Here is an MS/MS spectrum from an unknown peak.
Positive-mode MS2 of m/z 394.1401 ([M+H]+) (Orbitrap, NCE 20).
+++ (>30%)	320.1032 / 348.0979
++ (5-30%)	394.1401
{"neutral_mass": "393.1325", "precursor_ion": "C21H20N3O5+", "fragments": "348.0979 C19H14N3O4+; 320.1032 C18H14N3O3+", "neutral_losses": "C2H6O (ethanol) to 348.0979", "formula": "C21H19N3O5", "rdbe": "14", "groups": "ester; lactam; benzene ring", "smiles": "CCOC(=O)Cn1nc(-c2ccc3c(c2)N(C)C(=O)CO3)c2ccccc2c1=O"}
